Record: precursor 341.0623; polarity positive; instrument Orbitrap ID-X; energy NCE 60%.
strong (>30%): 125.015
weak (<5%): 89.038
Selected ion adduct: [M+H]+. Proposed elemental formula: C17H13ClN4S. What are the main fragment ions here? 125.015 C7H6Cl+. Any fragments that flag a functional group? 125.015 = chlorobenzyl. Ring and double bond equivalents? 13. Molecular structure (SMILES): Cn1nc2c3ccccc3n(Cc3ccccc3Cl)c2nc1=S.
